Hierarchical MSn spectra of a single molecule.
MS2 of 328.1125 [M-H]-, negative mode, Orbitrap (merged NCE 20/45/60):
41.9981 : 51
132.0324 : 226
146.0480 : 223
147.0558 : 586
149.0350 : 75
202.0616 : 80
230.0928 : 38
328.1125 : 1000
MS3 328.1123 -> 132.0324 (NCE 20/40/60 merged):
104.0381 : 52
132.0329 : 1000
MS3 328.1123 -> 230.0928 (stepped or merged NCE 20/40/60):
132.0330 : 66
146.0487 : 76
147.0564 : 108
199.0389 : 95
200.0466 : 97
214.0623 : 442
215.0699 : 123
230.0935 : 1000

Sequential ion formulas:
C17H18N3O2S- -(C10H14NOS)-> C7H4N2O-
C17H18N3O2S- -(C5H6S)-> C12H12N3O2-
Q: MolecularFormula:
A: C17H19N3O2S
Q: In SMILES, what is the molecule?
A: CC(CNC(=O)c1ccc2[nH]c(=O)n(C)c2c1)Cc1cccs1
